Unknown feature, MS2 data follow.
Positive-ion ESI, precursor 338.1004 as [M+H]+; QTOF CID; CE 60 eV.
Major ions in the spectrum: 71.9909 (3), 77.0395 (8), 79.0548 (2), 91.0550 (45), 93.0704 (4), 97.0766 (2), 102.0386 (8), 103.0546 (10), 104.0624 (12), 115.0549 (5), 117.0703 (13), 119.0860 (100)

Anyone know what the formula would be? C15H19N3O2S2
In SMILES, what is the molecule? C1CCN(c2nnc(S(=O)(=O)Cc3cc(C)cc(C)c3)s2)C1
